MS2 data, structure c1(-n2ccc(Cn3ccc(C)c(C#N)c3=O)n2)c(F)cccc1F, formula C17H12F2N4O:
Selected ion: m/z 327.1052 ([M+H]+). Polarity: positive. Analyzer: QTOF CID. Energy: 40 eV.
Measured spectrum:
over 30% at m/z 193.058 [C10H7F2N2+].
5 to 30% at m/z 140.031 153.040 166.047 173.052.
up to 5% at m/z 164.031 [C9H4F2N+].
